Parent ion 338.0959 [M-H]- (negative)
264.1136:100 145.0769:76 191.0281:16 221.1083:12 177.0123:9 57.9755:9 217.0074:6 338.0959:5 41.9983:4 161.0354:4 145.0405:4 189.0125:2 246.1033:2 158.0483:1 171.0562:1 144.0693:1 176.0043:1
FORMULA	C18H17N3O2S
FRAGMENTS	191.0281 C9H7N2OS-, 177.0123 C8H5N2OS-, 57.9755 CNS-
DIAGNOSTIC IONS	41.9983 = cyanate
SMILES	Cc1cccc(C)c1NC(=O)CSc1nc(=O)c2ccccc2[nH]1
INSTRUMENT	Orbitrap ID-X, MSn scans merged into one pseudo-MS2
COLLISION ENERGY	NCE 20/30/40/60 merged
